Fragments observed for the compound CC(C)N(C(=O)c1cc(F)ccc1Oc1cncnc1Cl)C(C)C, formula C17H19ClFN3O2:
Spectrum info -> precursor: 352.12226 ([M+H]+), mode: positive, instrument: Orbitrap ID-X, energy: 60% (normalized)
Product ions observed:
{95.02396, 27} [C4H3N2O+] {122.04012, 29} {130.01674, 69} {138.03513, 35} {147.03540, 21}
{162.03528, 44} {177.04628, 32} {187.03055, 104} [C10H4FN2O+] {189.04614, 1000} [C10H6FN2O+] {190.03027, 47}
{204.05710, 36} {205.04121, 716} {223.00748, 167} [C10H5ClFN2O+] {223.99135, 126} {232.05226, 352}
{251.00218, 124} [C11H5ClFN2O2+]
